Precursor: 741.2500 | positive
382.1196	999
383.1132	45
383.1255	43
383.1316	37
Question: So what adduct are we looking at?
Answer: [2M+Na]+
Question: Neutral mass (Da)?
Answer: 359.1304
Question: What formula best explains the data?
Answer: C18H21N3O3S
Question: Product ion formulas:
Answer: 382.1196 C18H21N3NaO3S+
Question: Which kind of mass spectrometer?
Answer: Bruker timsTOF Pro 2
Question: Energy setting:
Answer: 20 eV
Question: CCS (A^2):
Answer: 276.3
